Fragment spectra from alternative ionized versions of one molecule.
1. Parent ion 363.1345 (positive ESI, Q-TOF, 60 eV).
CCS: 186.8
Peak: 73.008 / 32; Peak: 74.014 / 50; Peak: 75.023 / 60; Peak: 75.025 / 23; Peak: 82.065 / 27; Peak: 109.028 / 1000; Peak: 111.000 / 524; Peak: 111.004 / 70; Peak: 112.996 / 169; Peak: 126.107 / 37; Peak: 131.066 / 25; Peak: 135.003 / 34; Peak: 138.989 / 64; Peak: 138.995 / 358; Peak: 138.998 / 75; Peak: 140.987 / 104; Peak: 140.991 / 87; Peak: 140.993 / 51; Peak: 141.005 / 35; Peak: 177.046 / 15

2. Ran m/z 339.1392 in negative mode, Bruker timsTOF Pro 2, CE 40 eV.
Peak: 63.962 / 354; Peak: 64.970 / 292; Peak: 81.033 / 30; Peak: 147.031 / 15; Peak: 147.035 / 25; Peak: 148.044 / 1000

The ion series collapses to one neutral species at 340.1453 from 363.1345 as [M+Na]+; 340.1465 from 339.1392 as [M-H]-.
1. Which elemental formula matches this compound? C16H24N2O4S
2. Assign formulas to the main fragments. from the [M-H]- precursor, 148.044 C5H10NO2S-; 81.033 C5H5O-; 64.970 HO2S-; 63.962 O2S-
3. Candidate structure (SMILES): Cc1ccc(C(=O)N2CCCC(S(=O)(=O)NC3CCCC3)C2)o1
